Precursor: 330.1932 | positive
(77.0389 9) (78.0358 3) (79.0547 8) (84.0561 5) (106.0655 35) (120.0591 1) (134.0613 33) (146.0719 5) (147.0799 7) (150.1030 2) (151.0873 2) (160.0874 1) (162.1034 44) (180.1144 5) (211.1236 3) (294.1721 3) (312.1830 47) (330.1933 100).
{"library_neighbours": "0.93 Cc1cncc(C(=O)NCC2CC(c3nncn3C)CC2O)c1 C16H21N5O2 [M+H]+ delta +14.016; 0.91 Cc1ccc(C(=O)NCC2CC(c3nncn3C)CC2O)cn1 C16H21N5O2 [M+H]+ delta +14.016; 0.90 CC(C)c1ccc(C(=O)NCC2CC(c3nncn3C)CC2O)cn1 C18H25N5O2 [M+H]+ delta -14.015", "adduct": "[M+H]+", "neutral_mass": "329.1852", "candidate_formulas": "C17H23N5O2 (+2.3 ppm), C13H29ClFN3O3 (-6.8 ppm), C15H22F3N5 (+9.7 ppm); 27 CHNOPSFCl formulas within 10 ppm", "formula": "C17H23N5O2", "fragments": "312.1830 C17H22N5O+; 162.1034 C9H12N3+; 134.0613 C8H8NO+; 106.0655 C7H8N+; 77.0389 C6H5+", "smiles": "CCc1cncc(C(=O)NCC2CC(c3nncn3C)CC2O)c1", "name": "5-ethyl-N-{[(1R,2R,4S)-2-hydroxy-4-(4-methyl-4H-1,2,4-triazol-3-yl)cyclopentyl]methyl}pyridine-3-carboxamide", "instrument": "Bruker timsTOF Pro 2", "collision_energy": "stepped 20/40/60 eV", "ccs": "184.5"}
